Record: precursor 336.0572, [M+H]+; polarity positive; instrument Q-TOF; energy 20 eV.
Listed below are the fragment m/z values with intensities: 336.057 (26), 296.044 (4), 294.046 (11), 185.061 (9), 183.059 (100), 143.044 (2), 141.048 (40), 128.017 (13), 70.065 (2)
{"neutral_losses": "C2H2O (ketene) to 294.046", "formula": "C15H14ClN3O2S", "groups": "amide, nitrile, benzene ring, thiazole, aryl chloride", "smiles": "O=C(C)N(CC)c1nc(COc2ccc(C#N)cc2Cl)cs1"}
